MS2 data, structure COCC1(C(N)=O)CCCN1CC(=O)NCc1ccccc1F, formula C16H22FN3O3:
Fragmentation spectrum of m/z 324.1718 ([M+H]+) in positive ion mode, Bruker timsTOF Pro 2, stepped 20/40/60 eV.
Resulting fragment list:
{(70.065, 24) C4H8N+|(82.065, 84) C5H8N+|(94.066, 122)|(96.082, 108) C6H10N+|(98.061, 165) C5H8NO+|(109.046, 233) C7H6F+|(111.068, 26) C6H9NO+|(113.084, 45) C6H11NO+|(114.092, 446) C6H12NO+|(126.092, 461) C7H12NO+|(139.087, 31)|(171.114, 205) C8H15N2O2+|(202.103, 31)|(247.125, 28) C14H16FN2O+|(249.141, 21) C14H18FN2O+|(279.151, 999) C15H20FN2O2+|(292.146, 40) C15H19FN3O2+|(324.172, 131) C16H23FN3O3+}
CCS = 176.2
